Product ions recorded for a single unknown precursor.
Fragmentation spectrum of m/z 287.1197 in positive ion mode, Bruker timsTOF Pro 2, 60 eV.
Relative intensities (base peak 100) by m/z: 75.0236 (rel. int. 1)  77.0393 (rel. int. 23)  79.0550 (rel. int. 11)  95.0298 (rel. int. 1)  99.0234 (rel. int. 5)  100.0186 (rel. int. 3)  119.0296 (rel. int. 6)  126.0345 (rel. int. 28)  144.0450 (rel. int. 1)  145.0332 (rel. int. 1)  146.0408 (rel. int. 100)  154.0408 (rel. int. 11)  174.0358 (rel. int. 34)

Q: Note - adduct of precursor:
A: [M+H]+
Q: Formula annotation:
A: C16H15FN2O2
Q: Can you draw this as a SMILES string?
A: O=C(NC1C=CC(CO)C1)c1cc(F)cc2cccnc12
